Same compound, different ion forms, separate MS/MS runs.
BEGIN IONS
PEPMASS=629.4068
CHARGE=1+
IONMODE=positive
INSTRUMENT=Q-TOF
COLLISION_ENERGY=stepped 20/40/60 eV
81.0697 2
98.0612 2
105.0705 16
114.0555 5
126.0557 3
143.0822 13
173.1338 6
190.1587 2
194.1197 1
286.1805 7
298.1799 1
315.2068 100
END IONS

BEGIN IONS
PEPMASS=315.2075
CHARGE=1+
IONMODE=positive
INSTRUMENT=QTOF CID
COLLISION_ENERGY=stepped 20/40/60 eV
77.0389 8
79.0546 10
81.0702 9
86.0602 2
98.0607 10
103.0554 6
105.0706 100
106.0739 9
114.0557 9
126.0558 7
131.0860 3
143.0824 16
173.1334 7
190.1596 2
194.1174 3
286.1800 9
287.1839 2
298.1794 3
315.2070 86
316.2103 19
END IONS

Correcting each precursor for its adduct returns 314.1998 from 629.4068 as [2M+H]+; 314.2002 from 315.2075 as [M+H]+.
FORMULA: C19H26N2O2
FRAGMENTS: from the [M+H]+ precursor, 286.1800 C18H24NO2+; 143.0824 C6H11N2O2+; 105.0706 C8H9+; 98.0607 C5H8NO+; 79.0546 C6H7+
SMILES: Cc1cccc(C2(CNC(=O)C3CCC(=O)NC3)CCCC2)c1
